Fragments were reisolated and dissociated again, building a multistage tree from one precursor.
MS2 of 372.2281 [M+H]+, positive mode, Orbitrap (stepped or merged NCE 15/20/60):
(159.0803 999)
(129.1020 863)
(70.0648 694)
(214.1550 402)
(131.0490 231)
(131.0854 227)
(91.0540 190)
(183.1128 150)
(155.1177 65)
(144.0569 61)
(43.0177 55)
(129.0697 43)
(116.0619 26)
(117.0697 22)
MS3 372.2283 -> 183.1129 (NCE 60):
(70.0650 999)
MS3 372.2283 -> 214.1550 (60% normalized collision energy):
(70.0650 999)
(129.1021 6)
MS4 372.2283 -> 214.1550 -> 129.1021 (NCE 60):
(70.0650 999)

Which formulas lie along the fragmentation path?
C21H30N3O3+ -(C12H15NO)-> C9H15N2O2+
C21H30N3O3+ -(C11H10O)-> C10H20N3O2+ -(C4H7NO)-> C6H13N2O+
Empirical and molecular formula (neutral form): C21H29N3O3
Give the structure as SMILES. c1cccc2oc(CC)c(CN(C)C(=O)C3CCCN3C(=O)NC(C)C)c12
